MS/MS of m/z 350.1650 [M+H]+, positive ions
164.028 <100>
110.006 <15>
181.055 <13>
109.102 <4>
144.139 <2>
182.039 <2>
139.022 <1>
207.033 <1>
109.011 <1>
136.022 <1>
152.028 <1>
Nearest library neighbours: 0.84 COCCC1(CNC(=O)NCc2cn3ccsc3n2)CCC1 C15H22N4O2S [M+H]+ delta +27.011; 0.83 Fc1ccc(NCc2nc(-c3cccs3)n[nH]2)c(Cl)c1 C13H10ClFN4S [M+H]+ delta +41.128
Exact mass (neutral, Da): 349.1572
Elemental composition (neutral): C16H23N5O2S
Canonical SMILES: s1cccc1-c1n[nH]c(CNC(=O)NC(CO)C2CCCCC2)n1
MS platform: Bruker timsTOF Pro 2
Which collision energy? 40 eV
Collision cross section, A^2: 189.8
